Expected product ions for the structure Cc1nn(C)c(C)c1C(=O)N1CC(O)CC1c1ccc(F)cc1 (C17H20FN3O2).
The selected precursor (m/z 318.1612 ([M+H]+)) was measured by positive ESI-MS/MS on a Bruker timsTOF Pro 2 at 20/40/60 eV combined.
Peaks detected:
103.0553   0.04
111.0925   0.09 C6H11N2+
123.0612   0.07 C8H8F+
137.0715   0.75 C7H9N2O+
147.0611   0.05 C10H8F+
196.1093   0.04 C9H14N3O2+
318.1620   1.00 C17H21FN3O2+
Ion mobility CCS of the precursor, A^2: 171.9
